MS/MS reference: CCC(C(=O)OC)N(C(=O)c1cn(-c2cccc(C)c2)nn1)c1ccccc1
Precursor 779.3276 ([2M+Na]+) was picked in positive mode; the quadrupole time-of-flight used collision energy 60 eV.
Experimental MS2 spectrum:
Product m/z    Height
-----------------------------
186.053        4
313.133        4
401.158        100
Ion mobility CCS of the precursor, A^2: 287.4
